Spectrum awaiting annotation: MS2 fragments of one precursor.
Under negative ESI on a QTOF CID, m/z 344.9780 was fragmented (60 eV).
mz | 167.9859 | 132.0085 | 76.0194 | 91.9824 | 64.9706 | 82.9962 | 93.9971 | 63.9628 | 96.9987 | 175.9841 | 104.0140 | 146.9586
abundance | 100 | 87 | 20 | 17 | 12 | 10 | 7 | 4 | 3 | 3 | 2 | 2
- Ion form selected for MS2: [M-H]-
- What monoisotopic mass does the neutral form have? 345.9849
- Best-matching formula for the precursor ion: C12H10ClN2O4S2-
- Which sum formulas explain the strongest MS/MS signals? 167.9859 C7H3ClNO2-, 132.0085 C7H2NO2-, 91.9824 CH2NO2S-, 76.0194 C5H2N-, 64.9706 HO2S-
- Determine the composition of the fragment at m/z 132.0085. C7H2NO2-
- The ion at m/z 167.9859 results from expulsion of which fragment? C5H7NO2S2
- Which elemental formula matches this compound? C12H11ClN2O4S2
- Index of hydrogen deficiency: 8
- What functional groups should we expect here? amide, phenol, sulfonamide, benzene ring, thiophene, aryl chloride
- Can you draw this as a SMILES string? CNS(=O)(=O)c1csc(C(=O)Nc2ccc(Cl)cc2O)c1
